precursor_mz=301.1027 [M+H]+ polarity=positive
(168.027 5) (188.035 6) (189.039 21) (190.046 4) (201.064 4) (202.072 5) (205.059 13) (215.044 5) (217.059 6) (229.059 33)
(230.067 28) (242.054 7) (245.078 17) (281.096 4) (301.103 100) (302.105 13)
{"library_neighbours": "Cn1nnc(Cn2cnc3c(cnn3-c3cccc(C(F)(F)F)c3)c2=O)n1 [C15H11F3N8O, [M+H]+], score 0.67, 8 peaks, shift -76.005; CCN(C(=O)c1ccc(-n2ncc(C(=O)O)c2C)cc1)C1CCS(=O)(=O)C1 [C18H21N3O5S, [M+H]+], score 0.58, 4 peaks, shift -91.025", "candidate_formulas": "C11H11F3N6O (+2.6 ppm), C9H16F3N4O2P (-2.9 ppm), C10H21FN2O3S2 (-7.8 ppm), C11H25O3PS2 (-9.5 ppm); 49 CHNOPSFCl formulas within 10 ppm", "formula": "C11H11F3N6O", "fragments": "245.078 C8H8F3N6+; 217.059 C9H8F3N2O+; 215.044 C9H6F3N2O+; 205.059 C8H8F3N2O+; 202.072 C9H8N5O+", "rdbe": "8", "name": "6-cyclopropyl-2-[(2-methyl-2H-1,2,3,4-tetrazol-5-yl)methyl]-4-(trifluoromethyl)-2,3-dihydropyridazin-3-one", "smiles": "Cn1nnc(Cn2nc(C3CC3)cc(C(F)(F)F)c2=O)n1", "instrument": "Bruker timsTOF Pro 2", "collision_energy": "20/40/60 eV combined", "ccs": "162.5"}
